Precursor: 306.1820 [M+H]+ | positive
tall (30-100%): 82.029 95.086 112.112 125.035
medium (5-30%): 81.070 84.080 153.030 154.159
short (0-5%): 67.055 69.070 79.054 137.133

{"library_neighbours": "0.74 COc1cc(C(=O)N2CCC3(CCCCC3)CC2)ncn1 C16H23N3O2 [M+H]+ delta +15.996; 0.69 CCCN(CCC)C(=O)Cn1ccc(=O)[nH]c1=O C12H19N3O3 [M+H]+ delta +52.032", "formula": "C16H23N3O3", "fragments": "154.159 C10H20N+, 153.030 C6H5N2O3+, 125.035 C5H5N2O2+, 112.112 C7H14N+, 95.086 C7H11+, 84.080 C5H10N+, 82.029 C4H4NO+, 81.070 C6H9+", "smiles": "C=CCC1N(C(=O)Cn2ccc(=O)[nH]c2=O)CCCC1(C)C", "instrument": "Bruker timsTOF Pro 2", "collision_energy": "40 eV", "ccs": "170.2"}
